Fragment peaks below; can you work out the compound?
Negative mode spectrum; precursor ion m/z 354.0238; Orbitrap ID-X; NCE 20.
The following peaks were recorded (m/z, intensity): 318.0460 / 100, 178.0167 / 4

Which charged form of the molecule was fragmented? [M+Cl]-
Major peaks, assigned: 318.0460 C15H13ClN3OS-
Losses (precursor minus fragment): ClH (hydrogen chloride) to 318.0460
Elemental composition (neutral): C15H14ClN3OS
Structure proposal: OC(CCNc1ncnc2ccc(Cl)cc12)c1ccsc1
